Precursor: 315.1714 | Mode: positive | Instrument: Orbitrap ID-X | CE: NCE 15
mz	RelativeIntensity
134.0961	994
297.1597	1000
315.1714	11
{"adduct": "[M+H]+", "formula": "C18H22N2O3", "precursor_ion": "C18H23N2O3+", "smiles": "CCOc1ccc(NC(=O)NCC(C)(O)c2ccccc2)cc1"}
